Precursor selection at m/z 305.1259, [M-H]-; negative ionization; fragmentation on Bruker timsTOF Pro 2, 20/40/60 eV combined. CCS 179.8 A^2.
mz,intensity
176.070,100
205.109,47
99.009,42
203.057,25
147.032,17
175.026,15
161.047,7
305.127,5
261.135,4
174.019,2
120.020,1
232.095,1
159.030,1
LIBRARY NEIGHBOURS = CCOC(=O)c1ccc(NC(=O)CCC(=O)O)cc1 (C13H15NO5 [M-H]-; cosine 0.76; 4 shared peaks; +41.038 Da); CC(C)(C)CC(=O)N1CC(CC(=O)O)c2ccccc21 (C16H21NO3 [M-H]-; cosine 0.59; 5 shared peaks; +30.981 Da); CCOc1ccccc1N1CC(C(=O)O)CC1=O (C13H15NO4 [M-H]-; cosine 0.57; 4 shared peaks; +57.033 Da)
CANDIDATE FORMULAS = C14H18N4O4 (+1.2 ppm), C9H19ClN8O2 (+4.0 ppm), C14H18F4N2O (-7.7 ppm), C12H17F3N4O2 (+9.2 ppm), C11H22N4O4S (-9.8 ppm); 29 CHNOPSFCl formulas within 10 ppm
FORMULA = C14H18N4O4
NEUTRAL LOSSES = CO2 (carbon dioxide) to 261.135
SMILES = CCn1c(=O)n(CC)c2nc(NC(=O)CCC(=O)O)ccc21
